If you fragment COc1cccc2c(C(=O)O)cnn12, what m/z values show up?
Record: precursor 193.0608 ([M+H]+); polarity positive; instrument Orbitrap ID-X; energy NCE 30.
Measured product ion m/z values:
#m/z;相対強度;帰属
119.0604;2;C7H7N2+
126.0549;15;
134.0475;11;C7H6N2O+
135.0553;2;C7H7N2O+
137.0710;4;
147.0553;7;C8H7N2O+
149.0709;6;C8H9N2O+
150.0424;12;C7H6N2O2+
165.0659;3;C8H9N2O2+
166.0500;4;
175.0503;25;C9H7N2O2+
176.0343;9;C9H6NO3+
178.0373;100;C8H6N2O3+
193.0608;48;C9H9N2O3+
